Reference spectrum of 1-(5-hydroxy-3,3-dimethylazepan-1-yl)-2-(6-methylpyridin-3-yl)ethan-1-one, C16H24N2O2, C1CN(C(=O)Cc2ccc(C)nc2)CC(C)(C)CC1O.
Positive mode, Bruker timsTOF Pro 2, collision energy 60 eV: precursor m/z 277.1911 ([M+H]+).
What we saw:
65.0386 [3] 77.0388 [27] 79.0540 [24] 80.0497 [3] 92.0495 [24] 106.0654 [95] 107.0731 [100] 134.0604 [56]
CCS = 171.3
